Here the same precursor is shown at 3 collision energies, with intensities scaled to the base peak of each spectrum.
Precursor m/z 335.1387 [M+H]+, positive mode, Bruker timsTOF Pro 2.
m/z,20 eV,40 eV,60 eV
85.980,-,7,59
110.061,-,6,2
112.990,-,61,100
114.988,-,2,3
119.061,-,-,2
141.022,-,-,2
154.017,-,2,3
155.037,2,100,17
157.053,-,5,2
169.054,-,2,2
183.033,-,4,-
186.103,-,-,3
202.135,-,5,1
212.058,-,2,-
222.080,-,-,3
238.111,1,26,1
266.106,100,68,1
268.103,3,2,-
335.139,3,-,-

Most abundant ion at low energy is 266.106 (C13H17ClN3O+); at high energy it is 112.990 (C4H2ClN2+).
{"fragments": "266.106 C13H17ClN3O+; 238.111 C12H17ClN3+; 155.037 C7H8ClN2+; 112.990 C4H2ClN2+", "formula": "C15H19ClN6O", "smiles": "CC(C)c1ncc(Cl)c(C(=O)N2CCCC2Cn2ccnn2)n1"}
